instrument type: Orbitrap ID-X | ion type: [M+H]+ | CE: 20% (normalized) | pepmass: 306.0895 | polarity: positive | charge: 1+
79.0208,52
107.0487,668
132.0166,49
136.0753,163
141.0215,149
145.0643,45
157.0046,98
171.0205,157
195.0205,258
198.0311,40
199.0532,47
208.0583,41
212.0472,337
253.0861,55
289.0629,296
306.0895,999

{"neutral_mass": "305.0819", "candidate_formulas": "C16H16ClNO3 (+1.2 ppm), C14H15N3O3S (-3.9 ppm), C10H11N9OS (+4.9 ppm); 26 CHNOPSFCl formulas within 5 ppm", "formula": "C16H16ClNO3", "class": "Benzazepines", "smiles": "Oc1ccc(C2CNCCc3c2cc(O)c(O)c3Cl)cc1", "name": "fenoldopam"}
